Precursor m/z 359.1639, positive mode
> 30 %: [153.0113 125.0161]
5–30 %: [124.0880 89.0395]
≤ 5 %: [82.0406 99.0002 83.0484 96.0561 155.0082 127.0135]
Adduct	[M+H]+
Neutral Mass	358.1560
Formula	C19H23ClN4O
Smiles	Cc1cc(Cl)ccc1C(=O)N1CCCCC1c1nnc2n1CCCC2
Name	1-(4-chloro-2-methylbenzoyl)-2-{5H,6H,7H,8H-[1,2,4]triazolo[4,3-a]pyridin-3-yl}piperidine
Instrument	Bruker timsTOF Pro 2
Collision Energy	60 eV
Ccs	188.5
